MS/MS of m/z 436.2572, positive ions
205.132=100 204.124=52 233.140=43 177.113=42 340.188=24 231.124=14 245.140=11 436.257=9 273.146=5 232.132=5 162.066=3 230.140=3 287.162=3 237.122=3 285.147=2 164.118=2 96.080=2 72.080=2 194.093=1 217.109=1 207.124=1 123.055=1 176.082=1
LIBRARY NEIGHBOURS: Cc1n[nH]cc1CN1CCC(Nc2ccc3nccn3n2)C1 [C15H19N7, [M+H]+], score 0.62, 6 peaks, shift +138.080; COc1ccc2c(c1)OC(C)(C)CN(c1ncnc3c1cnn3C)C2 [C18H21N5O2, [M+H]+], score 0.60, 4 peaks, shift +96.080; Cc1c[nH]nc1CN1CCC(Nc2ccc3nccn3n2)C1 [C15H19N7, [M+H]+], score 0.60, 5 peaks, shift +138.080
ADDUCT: [M+H]+
CANDIDATE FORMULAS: C24H32F3N3O (+0.4 ppm), C22H29N9O (+1.0 ppm), C22H37N5S2 (+2.0 ppm), C21H39ClFN3OS (+2.9 ppm), C17H29F4N9 (+3.9 ppm); 33 CHNOPSFCl formulas within 5 ppm
FORMULA: C22H29N9O
FRAGMENTS: 233.140 C12H17N4O+, 231.124 C12H15N4O+, 205.132 C10H15N5+, 204.124 C10H14N5+, 177.113 C9H13N4+
SMILES: CN(C(=O)c1ccc(N2CCCC2)nn1)C1CN(c2ccc3nnc(C(C)(C)C)n3n2)C1
INSTRUMENT: Orbitrap ID-X
COLLISION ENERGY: NCE 30
